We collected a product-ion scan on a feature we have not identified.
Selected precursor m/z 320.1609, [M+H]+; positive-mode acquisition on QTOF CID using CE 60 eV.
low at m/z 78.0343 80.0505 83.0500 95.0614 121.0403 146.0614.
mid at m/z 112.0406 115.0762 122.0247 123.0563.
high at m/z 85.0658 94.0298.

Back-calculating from [M+H]+, 320.1609 - 1.0073 yields a neutral mass of 319.1536 Da.
30 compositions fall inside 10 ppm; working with C16H21N3O4 (+1.3 ppm; RDBE 8).
Subformula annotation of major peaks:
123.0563 C6H7N2O+, loss of C10H15NO3
122.0247 C6H4NO2+, loss of C10H18N2O2
115.0762 C6H11O2+, loss of C10H11N3O2
94.0298 C5H4NO+, loss of C11H18N2O3
85.0658 C5H9O+, loss of C11H13N3O3
Possible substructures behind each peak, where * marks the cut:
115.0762 *C1(OC)CCOCC1
94.0298 *Oc1cccnc1*
85.0658 *C1(*)CCOCC1
Solution: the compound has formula C16H21N3O4 and SMILES COC1(c2noc(-c3ncccc3OC(C)C)n2)CCOCC1.
